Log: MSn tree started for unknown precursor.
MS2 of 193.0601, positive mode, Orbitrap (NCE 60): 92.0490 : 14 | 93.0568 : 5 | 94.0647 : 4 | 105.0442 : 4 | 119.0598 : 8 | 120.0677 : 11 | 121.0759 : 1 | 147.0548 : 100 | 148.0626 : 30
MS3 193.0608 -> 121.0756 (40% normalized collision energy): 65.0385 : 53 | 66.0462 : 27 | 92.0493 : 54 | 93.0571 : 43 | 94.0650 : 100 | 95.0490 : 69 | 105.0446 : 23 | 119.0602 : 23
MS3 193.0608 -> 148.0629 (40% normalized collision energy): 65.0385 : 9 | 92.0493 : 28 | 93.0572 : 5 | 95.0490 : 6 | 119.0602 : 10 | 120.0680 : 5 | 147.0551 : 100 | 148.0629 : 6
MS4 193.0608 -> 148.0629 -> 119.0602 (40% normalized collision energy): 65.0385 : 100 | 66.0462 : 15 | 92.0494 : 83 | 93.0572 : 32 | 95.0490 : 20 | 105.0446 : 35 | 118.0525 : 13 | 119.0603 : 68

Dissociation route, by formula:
C9H9N2O3+ -(C2O3)-> C7H9N2+
C9H9N2O3+ -(CHO2)-> C8H8N2O+ -(CHO)-> C7H7N2+
Adduct: [M+H]+
Formula: C9H8N2O3
Smiles: c1(CC(=O)O)ccc2[nH]c(=O)[nH]c2c1
